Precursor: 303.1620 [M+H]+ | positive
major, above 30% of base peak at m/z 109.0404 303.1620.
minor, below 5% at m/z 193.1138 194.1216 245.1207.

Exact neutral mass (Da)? 302.1543
Anyone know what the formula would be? C16H19FN4O
What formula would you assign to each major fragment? 194.1216 C11H15FN2+; 193.1138 C11H14FN2+; 109.0404 C5H5N2O+
Loss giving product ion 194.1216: C5H5N2O
Sum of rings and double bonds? 9
Compound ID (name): 6-fluoro-1-(1-methyl-1H-imidazole-4-carbonyl)-4-propyl-1,2,3,4-tetrahydroquinoxaline
Predicted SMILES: CCCN1CCN(C(=O)c2cn(C)cn2)c2ccc(F)cc21
MS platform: Bruker timsTOF Pro 2
Which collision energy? 20 eV
Collision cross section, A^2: 172.1
